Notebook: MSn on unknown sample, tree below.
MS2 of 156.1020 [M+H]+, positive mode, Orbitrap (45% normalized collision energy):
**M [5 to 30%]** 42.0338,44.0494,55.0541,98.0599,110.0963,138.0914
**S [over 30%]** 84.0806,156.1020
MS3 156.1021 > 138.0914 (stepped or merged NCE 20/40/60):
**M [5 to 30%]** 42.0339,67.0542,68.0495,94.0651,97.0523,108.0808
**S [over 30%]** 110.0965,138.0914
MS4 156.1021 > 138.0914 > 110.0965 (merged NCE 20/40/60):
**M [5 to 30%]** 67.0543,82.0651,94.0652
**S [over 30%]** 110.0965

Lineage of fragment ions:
C8H14NO2+ -(H2O)-> C8H12NO+ -(CO)-> C7H12N+
Give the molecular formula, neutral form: C8H13NO2
Compound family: Organoheterocyclic compounds > Oxazinanes > Morpholines
Natural-product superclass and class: Alkaloids; Ornithine alkaloids; Tropane alkaloids
Best-matching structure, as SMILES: CN1C2CC(O)CC1C1OC12
Name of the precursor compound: Scopine
From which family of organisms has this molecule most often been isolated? Solanaceae
